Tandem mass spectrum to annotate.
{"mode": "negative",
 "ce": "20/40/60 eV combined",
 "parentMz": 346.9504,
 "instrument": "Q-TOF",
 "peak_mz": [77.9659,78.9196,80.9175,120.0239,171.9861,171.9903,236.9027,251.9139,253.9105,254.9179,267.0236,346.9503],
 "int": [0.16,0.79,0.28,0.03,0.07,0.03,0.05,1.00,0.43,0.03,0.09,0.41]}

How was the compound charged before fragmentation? [M-H]-
Monoisotopic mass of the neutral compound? 347.9580
What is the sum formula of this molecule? C11H10BrFN2O3S
What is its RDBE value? 7
Assigned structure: C#CCC(NS(=O)(=O)c1ccc(F)cc1Br)C(N)=O
Proposed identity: 2-(2-bromo-4-fluorobenzenesulfonamido)pent-4-ynamide
